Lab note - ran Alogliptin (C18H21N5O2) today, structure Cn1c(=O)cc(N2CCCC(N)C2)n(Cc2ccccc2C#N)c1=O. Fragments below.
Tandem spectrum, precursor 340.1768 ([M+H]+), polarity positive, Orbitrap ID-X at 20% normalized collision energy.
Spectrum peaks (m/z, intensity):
340.1777 , 100 <C18H22N5O2+>
323.1512 , 51 <C18H19N4O2+>
283.1563 , 5 <C16H19N4O+>
266.1295 , 13 <C16H16N3O+>
208.1085 , 11 <C10H14N3O2+>
207.1006 , 3 <C10H13N3O2+>
194.0927 , 4 <C9H12N3O2+>
172.0871 , 4 <C10H10N3+>
169.0973 , 2
152.0819 , 3 <C7H10N3O+>
151.0866 , 4
134.0600 , 3
133.0759 , 2
116.0494 , 18 <C8H6N+>
84.0806 , 6 <C5H10N+>
83.0728 , 2 <C5H9N+>
